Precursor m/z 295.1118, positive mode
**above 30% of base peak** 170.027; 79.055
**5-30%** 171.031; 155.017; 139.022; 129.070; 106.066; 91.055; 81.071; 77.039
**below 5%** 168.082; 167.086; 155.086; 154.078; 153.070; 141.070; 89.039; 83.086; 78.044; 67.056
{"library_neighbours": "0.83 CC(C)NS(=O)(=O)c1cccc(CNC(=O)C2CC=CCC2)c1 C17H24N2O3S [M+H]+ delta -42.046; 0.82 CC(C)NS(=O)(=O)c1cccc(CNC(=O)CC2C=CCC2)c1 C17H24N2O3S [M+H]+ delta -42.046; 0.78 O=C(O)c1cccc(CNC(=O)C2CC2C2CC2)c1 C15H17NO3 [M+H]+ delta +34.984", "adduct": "[M+H]+", "neutral_mass": "294.1038", "candidate_formulas": "C11H19FN2O4S (-1.5 ppm), C9H13F3N6O2 (-2.3 ppm), C14H18N2O3S (+2.4 ppm), C12H23O4PS (-3.2 ppm), C11H17ClF2N4O (-4.7 ppm); 38 CHNOPSFCl formulas within 10 ppm", "formula": "C14H18N2O3S", "smiles": "NS(=O)(=O)c1cccc(CNC(=O)CC2C=CCC2)c1", "name": "2-(cyclopent-2-en-1-yl)-N-[(3-sulfamoylphenyl)methyl]acetamide", "instrument": "Bruker timsTOF Pro 2", "collision_energy": "40 eV", "ccs": "168.3"}
